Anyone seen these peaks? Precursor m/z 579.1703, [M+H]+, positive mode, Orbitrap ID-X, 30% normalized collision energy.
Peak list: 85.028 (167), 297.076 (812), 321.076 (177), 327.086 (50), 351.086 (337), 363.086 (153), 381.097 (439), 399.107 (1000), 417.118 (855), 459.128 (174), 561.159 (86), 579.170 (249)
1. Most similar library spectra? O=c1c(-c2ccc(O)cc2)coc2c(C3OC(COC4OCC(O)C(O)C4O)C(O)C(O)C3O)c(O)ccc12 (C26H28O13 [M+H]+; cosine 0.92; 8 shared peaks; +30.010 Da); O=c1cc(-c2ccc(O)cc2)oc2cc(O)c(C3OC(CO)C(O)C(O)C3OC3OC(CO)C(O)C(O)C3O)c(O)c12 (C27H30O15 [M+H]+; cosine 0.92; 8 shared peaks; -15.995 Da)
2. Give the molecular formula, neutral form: C27H30O14
3. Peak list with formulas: 417.118 C21H21O9+; 399.107 C21H19O8+; 381.097 C21H17O7+; 351.086 C20H15O6+; 297.076 C17H13O5+
4. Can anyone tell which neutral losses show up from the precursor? C6H10O5 (an anhydrohexose) to 417.118, C6H12O6 (a hexose) to 399.107
5. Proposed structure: O=c1c(-c2ccc(OC3OC(CO)C(O)C(O)C3O)cc2)coc2c(C3OC(CO)C(O)C(O)C3O)c(O)ccc12
